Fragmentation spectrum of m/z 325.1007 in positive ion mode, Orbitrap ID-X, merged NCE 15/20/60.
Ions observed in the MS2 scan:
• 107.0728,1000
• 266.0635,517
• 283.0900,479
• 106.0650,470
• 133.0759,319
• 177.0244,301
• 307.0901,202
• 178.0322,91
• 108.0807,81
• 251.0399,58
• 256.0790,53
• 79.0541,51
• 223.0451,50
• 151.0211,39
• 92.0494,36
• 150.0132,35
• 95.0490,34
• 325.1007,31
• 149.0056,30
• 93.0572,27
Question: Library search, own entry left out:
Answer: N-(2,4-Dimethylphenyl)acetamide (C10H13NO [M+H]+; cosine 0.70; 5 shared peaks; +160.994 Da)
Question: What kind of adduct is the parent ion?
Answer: [M+H]+
Question: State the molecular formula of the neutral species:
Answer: C18H16N2O2S
Question: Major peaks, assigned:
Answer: 283.0900 C16H15N2OS+, 266.0635 C16H12NOS+, 107.0728 C7H9N+
Question: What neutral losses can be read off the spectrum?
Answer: C2H2O (ketene) to 283.0900
Question: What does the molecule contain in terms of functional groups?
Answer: ester; aniline nitrogen; benzene ring; thiophene
Question: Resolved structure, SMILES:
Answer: CC(=O)Oc1c(C=NN(C)c2ccccc2)sc2ccccc12
